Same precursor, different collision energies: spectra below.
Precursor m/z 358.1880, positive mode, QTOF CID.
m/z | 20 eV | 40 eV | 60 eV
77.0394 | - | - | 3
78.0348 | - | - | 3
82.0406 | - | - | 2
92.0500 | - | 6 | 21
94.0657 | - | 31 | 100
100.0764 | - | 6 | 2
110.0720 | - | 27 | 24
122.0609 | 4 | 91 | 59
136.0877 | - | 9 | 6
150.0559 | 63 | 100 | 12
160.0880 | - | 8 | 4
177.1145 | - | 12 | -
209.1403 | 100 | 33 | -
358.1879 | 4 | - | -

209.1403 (C10H17N4O+) is most intense at low collision energy but is overtaken by 94.0657 (C6H8N+) at high collision energy.
1. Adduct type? [M+H]+
2. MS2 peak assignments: 209.1403 C10H17N4O+; 177.1145 C9H13N4+; 150.0559 C8H8NO2+; 122.0609 C7H8NO+; 110.0720 C5H8N3+; 94.0657 C6H8N+; 92.0500 C6H6N+
3. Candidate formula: C18H23N5O3
4. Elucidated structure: Cc1ccn(CC(=O)N2CC(OC)CC2c2nc(C3CC3)n[nH]2)c(=O)c1
